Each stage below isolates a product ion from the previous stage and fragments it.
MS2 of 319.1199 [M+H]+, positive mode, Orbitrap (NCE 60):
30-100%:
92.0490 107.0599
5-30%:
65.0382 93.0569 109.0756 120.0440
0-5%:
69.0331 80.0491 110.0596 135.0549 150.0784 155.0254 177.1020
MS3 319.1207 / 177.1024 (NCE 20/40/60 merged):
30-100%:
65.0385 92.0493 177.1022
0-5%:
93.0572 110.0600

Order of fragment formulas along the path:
C17H20ClN2O2+, minus C7H7ClO gives C10H13N2O+
formula: C17H19ClN2O2
name: 4-(4-chloro-2-methylphenoxy)-N-(pyridin-3-ylmethyl)butanamide
smiles: n1cccc(CNC(=O)CCCOc2ccc(Cl)cc2C)c1
